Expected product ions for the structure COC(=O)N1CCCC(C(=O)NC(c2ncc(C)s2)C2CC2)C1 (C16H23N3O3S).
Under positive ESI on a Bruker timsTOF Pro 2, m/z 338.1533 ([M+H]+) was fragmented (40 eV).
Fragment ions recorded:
- abundant, > 30 %: 152.0535 [C8H10NS+] 150.0379 [C8H8NS+]
- less abundant, 5–30 %: 137.0302 [C7H7NS+]
- low abundance, ≤ 5 %: 142.0871 [C7H12NO2+] 112.0223 [C5H6NS+] 119.0737 [C8H9N+]
